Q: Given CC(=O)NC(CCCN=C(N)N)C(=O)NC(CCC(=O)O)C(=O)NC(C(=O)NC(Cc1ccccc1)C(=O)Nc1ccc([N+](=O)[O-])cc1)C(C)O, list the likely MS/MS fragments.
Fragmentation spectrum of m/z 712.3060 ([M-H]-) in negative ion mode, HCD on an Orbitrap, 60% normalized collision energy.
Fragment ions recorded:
82.0294 3 C4H4NO-
107.0377 3 C6H5NO-
109.0403 8 C5H5N2O-
127.0508 20 C5H7N2O2-
128.0349 3 C5H6NO3-
137.0352 100 C6H5N2O2-
166.0613 4
186.0549 3
188.0712 3
192.0408 5 C8H6N3O3-
248.0649 3
267.0764 12 C15H11N2O3-
284.1026 17
